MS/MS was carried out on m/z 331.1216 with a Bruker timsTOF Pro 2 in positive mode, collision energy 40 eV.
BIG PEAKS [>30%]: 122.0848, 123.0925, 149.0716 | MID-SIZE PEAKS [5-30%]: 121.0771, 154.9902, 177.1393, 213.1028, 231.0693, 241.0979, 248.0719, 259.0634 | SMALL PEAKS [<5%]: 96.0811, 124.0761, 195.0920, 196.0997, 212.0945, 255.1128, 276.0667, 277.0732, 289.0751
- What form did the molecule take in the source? [M+H]+
- Neutral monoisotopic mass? 330.1135
- Assigned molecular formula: C18H19ClN2O2
- Elucidated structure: Cc1ccc(NC(=O)c2c(Cl)cccc2OCC2CC2)c(C)n1
